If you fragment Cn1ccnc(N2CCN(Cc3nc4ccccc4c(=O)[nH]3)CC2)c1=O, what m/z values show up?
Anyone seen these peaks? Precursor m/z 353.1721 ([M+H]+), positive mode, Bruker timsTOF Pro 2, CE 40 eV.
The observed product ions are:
80.0493 (4), 82.0652 (25), 97.0766 (2), 111.0553 (2), 125.0716 (11), 126.0671 (18), 135.0549 (2), 136.0517 (2), 137.0713 (9), 138.0655 (3), 150.0671 (5), 152.0826 (100), 164.0826 (10), 176.0828 (4), 178.0980 (64), 190.0985 (2), 192.1010 (3), 202.0980 (6), 207.1246 (56)
